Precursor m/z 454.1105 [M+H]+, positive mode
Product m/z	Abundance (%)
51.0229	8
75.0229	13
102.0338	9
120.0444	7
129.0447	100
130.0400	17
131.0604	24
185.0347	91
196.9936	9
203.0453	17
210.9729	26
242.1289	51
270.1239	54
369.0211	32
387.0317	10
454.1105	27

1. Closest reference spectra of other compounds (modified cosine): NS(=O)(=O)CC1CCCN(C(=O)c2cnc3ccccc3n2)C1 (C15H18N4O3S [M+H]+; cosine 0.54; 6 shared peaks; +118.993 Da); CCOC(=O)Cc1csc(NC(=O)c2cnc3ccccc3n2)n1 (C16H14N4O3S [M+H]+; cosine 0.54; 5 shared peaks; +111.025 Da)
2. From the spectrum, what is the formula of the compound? C22H20ClN5O2S
3. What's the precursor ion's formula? C22H21ClN5O2S+
4. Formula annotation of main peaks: 369.0211 C17H10ClN4O2S+; 270.1239 C15H16N3O2+; 242.1289 C14H16N3O+; 185.0347 C10H5N2O2+; 129.0447 C8H5N2+
5. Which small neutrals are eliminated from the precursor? C5H11N (piperidine) to 369.0211
6. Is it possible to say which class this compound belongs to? Organoheterocyclic compounds > Benzopyrazoles > Indazoles
7. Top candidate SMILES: O=C(Cn1nc(C(=O)N2CCCCC2)c2ccccc21)Nc1nc2ccc(Cl)cc2s1
8. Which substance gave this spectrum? N~1~-(6-CHLORO-1,3-BENZOTHIAZOL-2-YL)-2-[3-(PIPERIDINOCARBONYL)-1H-INDAZOL-1-YL]ACETAMIDE
9. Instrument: Orbitrap ID-X, MSn scans merged into one pseudo-MS2
10. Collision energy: merged NCE 20/30/40/60
